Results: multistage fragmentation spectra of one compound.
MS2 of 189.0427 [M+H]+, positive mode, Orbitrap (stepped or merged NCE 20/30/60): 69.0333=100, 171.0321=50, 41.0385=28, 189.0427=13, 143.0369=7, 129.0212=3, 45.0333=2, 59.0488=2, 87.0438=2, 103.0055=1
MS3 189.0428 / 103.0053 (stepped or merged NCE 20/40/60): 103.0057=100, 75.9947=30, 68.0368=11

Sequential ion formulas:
C7H10ClN2O2+, minus C4H6O2 gives C3H4ClN2+
1. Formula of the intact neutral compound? C7H9ClN2O2
2. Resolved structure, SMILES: CC(Cn1cc(Cl)cn1)C(=O)O
